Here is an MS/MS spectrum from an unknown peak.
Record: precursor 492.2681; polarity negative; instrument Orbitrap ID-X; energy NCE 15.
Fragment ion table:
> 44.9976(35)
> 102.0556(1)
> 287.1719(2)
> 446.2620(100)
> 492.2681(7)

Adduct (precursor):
[M+HCOO]-
Deduce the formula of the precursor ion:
C20H38N5O9-
What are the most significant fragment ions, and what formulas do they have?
446.2620 C19H36N5O7-, 44.9976 CHO2-
Formula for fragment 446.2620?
C19H36N5O7-
Which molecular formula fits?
C19H37N5O7
What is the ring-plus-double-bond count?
4
Functional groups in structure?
alcohol; primary amine; secondary amine
Putative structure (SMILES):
CNC1C(O)C(OC2C(N)CC(N)C(OC3OC(CN)=CCC3N)C2O)OCC1(C)O
What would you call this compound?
sisomicin
